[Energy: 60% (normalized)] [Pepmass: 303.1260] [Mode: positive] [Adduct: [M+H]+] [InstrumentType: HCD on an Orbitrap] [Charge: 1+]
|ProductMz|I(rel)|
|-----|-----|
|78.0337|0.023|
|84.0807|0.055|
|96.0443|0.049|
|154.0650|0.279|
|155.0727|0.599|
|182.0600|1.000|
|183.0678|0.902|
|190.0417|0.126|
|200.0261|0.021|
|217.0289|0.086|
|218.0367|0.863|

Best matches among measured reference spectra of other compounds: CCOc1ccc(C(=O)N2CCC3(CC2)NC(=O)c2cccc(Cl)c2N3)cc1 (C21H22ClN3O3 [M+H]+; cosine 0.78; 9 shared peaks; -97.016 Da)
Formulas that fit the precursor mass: C14H22O5S (-0.2 ppm), C10H18F4N4S (-0.4 ppm), C17H19ClN2O (+0.4 ppm), C9H21Cl2FN6 (-0.5 ppm), C14H20ClFN2O2 (-3.3 ppm); 20 CHNOPSFCl formulas within 5 ppm
Which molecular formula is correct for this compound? C17H19ClN2O
What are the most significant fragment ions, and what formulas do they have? 218.0367 C12H9ClNO+; 182.0600 C12H8NO+; 155.0727 C11H9N+
Total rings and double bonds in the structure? 9
Annotated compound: 2-(2-chlorophenoxy)-3-(1-piperidinylmethyl)pyridine
Identify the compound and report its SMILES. Clc1ccccc1Oc1ncccc1CN1CCCCC1
